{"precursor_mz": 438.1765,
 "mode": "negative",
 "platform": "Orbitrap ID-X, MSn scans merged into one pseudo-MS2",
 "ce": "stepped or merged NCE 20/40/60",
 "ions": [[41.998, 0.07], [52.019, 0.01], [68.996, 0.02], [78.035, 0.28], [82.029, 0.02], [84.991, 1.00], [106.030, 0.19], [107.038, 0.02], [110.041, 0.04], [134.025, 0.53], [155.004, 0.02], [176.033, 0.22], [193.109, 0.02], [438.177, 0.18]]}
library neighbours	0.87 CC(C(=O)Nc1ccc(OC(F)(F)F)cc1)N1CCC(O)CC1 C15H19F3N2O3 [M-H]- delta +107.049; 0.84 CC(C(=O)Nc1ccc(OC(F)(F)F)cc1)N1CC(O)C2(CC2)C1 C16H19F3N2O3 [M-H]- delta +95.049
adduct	[M-H]-
candidate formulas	C20H24F3N5O3 (+1.5 ppm), C16H29F4NO8 (+1.9 ppm), C14H29N7O7S (-2.6 ppm), C25H29NO4S (+4.7 ppm), C16H33Cl2F2N3O4 (+4.9 ppm); 75 CHNOPSFCl formulas within 5 ppm
formula	C20H24F3N5O3
fragments	176.033 C7H5F3NO-; 134.025 C7H4NO2-; 106.030 C6H4NO-; 84.991 CF3O-; 78.035 C5H4N-
diagnostic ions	41.998 = cyanate
rdbe	10
smiles	Cn1nc(C2CCN(CC(=O)Nc3ccc(OC(F)(F)F)cc3)CC2)n(C2CC2)c1=O
